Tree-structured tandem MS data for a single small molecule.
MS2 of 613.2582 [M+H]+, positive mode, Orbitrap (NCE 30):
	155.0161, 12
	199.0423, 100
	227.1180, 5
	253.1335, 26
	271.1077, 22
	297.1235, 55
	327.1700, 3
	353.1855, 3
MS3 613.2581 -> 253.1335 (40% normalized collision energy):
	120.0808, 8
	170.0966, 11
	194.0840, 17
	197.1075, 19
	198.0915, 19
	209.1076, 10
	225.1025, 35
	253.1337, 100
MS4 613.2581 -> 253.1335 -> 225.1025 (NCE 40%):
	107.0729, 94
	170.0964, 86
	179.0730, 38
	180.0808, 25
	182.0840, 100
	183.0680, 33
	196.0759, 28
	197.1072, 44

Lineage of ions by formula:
C32H41N2O8S+ -(C16H24O7S)-> C16H17N2O+ -(C2H4)-> C14H13N2O+
{"formula": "C32H40N2O8S", "smiles": "Cc1ccc(S(=O)(=O)OCCOCCOCCOc2ccc(C=Cc3ccc(N(C)C(=O)OC(C)(C)C)cc3)cn2)cc1"}
